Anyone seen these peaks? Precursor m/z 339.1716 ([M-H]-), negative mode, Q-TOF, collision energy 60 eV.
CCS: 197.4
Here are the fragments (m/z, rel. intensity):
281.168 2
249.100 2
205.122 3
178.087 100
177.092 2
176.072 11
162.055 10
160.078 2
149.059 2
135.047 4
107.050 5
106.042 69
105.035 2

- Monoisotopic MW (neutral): 340.1787
- Which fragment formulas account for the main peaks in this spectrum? 178.087 C10H12NO2-, 176.072 C10H10NO2-, 162.055 C9H8NO2-, 135.047 C8H7O2-, 107.050 C7H7O-, 106.042 C7H6O-
- Annotate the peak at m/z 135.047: C8H7O2-
- Neutral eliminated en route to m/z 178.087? C10H11NO
- Molecular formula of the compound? C20H24N2O3
- Notes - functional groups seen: amide, benzene ring
- Elucidated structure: c1c(C(=O)N(C)C)ccc(C)c1OCC(=O)Nc1ccc(C)c(C)c1
